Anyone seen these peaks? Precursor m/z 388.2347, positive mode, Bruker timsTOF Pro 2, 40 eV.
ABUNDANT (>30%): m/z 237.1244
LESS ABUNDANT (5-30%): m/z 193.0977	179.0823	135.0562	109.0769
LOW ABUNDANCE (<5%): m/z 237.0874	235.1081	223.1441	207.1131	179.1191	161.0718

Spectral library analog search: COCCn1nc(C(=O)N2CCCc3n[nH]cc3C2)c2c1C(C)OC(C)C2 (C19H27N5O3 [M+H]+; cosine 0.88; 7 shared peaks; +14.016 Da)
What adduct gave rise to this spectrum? [M+H]+
Anyone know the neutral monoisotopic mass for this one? 387.2270
Determine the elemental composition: C20H29N5O3
Functional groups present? amide, methoxy, pyrazole
Structure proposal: COCCn1nc(C(=O)N2CCCc3c(cnn3C)C2)c2c1C(C)OC(C)C2
